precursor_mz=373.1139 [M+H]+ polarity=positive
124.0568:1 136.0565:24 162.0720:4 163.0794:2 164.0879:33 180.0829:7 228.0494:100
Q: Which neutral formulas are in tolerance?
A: C18H17FN4O2S (+2.7 ppm), C18H26ClO2PS (-3.6 ppm), C11H19F6N2O3P (+7.7 ppm); 130 CHNOPSFCl formulas within 10 ppm
Q: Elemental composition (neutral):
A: C18H17FN4O2S
Q: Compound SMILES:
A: O=S1(=O)CCCN1c1ccc(CNc2ncnc3ccccc23)cc1F
Q: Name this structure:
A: 2-(2-fluoro-4-{[(quinazolin-4-yl)amino]methyl}phenyl)-1lambda6,2-thiazolidine-1,1-dione
Q: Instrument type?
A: Bruker timsTOF Pro 2
Q: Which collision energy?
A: 40 eV
Q: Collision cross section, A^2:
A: 187.2
